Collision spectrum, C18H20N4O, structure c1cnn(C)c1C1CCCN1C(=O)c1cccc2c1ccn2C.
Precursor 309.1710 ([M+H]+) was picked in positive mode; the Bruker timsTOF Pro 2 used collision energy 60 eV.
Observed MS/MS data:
MZ | 77.0395 | 103.0548 | 128.0501 | 130.0658 | 158.0613
norm. int. | 15 | 32 | 9 | 100 | 18
CCS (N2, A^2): 178.3
